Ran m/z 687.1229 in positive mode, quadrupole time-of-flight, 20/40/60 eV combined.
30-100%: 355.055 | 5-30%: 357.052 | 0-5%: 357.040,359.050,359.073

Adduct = [2M+Na]+
Formula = C13H17FN2O3S2
